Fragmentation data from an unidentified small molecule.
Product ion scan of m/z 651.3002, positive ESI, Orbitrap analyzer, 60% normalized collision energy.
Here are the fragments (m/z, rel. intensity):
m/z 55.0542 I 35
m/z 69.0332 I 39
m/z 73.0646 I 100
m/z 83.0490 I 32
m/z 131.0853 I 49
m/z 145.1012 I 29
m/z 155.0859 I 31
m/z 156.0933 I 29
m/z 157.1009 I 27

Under [M+H]+, neutral M equals 651.3002 - 1.0073 = 650.2929 Da.
Candidate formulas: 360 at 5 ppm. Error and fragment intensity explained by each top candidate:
C36H36F2N8O2 0.0 ppm, 100%
C39H48Cl2O4 -0.1 ppm, 100%
C28H47ClN4O11 -0.1 ppm, 100%
C27H47N4O12P +0.2 ppm, 100%
C33H46O13 -1.4 ppm, 100%
Coverage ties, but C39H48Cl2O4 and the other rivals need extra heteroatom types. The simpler C33H46O13 is right (-1.4 ppm; RDBE 11).
Assigned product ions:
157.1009 C12H13+, loss of C21H34O13
156.0933 C12H12+, loss of C21H35O13
155.0859 C12H11+, loss of C21H36O13
145.1012 C11H13+, loss of C22H34O13
131.0853 C10H11+, loss of C23H36O13
83.0490 C5H7O+, loss of C28H40O12
73.0646 C4H9O+, loss of C29H38O12
69.0332 C4H5O+, loss of C29H42O12
55.0542 C4H7+, loss of C29H40O13
Pieces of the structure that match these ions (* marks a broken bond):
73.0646 *OC(*)(C)CC
69.0332 *C1C=COC1*
55.0542 *C(*)(C)CC
What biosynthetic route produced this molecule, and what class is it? Terpenoids > Diterpenoids
Natural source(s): Volkameria inermis
The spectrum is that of Clerodendrin b acetate, C33H46O13, SMILES CCC(C)(OC(C)=O)C(=O)OC1C(OC(C)=O)CC2C(C)(C3CC4C=COC4O3)C(C)CC(OC(C)=O)C2(COC(C)=O)C12CO2.
